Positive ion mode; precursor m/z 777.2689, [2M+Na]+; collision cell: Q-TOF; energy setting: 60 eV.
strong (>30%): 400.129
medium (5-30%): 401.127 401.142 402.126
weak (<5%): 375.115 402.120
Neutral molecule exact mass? 377.1409. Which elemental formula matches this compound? C18H23N3O4S. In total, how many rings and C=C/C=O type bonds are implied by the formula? 9.
